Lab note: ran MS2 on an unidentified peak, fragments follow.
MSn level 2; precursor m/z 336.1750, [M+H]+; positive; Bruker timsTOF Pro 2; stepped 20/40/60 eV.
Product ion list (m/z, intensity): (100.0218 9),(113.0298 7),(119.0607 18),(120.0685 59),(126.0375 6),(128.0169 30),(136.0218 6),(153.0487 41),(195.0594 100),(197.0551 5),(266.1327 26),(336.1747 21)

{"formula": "C17H25N3O2S", "smiles": "CC(=O)N(c1nc(CN(CC2CCOC2)C2CC2)cs1)C1CC1"}
